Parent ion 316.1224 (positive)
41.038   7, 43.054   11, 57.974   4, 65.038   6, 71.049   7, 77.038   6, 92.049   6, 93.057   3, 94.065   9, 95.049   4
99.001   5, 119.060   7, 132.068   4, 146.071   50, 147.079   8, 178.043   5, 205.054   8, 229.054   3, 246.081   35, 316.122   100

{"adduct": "[M+H]+", "formula": "C15H17N5OS", "fragments": "246.081 C11H12N5S+; 71.049 C4H7O+; 43.054 C3H7+", "diagnostic_ions": "77.038 = phenyl", "rdbe": "10", "groups": "amide, benzene ring", "smiles": "Cc1cc(-c2nn3c(C)nnc3s2)ccc1NC(=O)C(C)C", "name": "2-methyl-N-[2-methyl-4-(3-methyl[1,2,4]triazolo[3,4-b][1,3,4]thiadiazol-6-yl)phenyl]propanamide", "instrument": "Orbitrap ID-X, MSn scans merged into one pseudo-MS2", "collision_energy": "stepped or merged NCE 20/40/45/60"}
